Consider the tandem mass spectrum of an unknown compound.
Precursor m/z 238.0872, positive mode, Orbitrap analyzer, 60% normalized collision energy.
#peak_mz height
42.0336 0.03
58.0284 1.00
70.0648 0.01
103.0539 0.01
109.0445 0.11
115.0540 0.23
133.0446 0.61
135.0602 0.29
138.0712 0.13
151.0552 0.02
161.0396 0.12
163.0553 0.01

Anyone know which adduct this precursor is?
[M+H]+
What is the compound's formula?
C12H12FNO3
Structure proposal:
CN1C(=O)CC(C(=O)O)C1c1ccc(F)cc1
